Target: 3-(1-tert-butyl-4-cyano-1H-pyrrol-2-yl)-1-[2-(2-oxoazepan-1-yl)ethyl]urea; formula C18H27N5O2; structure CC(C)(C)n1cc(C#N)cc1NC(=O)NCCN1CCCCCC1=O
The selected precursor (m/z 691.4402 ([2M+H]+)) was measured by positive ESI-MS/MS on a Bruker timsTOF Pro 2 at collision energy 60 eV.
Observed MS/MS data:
190.098 5 C10H12N3O+
183.113 49 C9H15N2O2+
165.103 6 C9H13N2O+
164.119 8 C9H14N3+
157.134 26 C8H17N2O+
140.108 100 C8H14NO+
134.035 20 C6H4N3O+
108.056 7 C5H6N3+
99.055 3 C4H7N2O+
Collision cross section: 256.8
